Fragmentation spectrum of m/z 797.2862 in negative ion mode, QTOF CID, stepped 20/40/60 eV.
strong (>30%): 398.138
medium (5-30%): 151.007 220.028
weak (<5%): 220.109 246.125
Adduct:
[2M-H]-
Provide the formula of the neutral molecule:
C20H22ClN5O2
Give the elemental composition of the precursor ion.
C40H43Cl2N10O4-
Fragment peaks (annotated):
220.109 C11H14N3O2-, 220.028 C10H7ClN3O-, 151.007 C7H4ClN2-
Unsaturation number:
12
Candidate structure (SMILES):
CC1Cc2c(C(=O)N3CCN(c4ccc(C#N)cc4Cl)CC3)n[nH]c2C(C)O1
